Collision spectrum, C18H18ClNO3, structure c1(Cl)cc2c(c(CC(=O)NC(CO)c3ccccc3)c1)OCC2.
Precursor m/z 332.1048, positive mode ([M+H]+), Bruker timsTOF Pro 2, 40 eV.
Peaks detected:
**S, above 30% of base peak** 103.055; 167.027
**M, 5-30%** 77.039; 120.081; 121.065; 139.031
**W, below 5%** 79.054
